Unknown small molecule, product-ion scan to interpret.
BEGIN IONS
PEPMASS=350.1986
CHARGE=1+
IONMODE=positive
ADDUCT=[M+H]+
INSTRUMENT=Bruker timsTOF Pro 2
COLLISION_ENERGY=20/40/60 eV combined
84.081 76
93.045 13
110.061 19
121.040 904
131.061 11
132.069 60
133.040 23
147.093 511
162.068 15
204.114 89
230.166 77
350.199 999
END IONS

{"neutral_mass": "349.1903", "precursor_ion": "C20H24N5O+", "formula": "C20H23N5O", "rdbe": "12", "smiles": "C1(n2c(CC)nc3ccccc32)CCN(C(=O)Nc2ccncc2)CC1", "name": "4-(2-ethyl-1H-1,3-benzodiazol-1-yl)-N-(pyridin-4-yl)piperidine-1-carboxamide"}
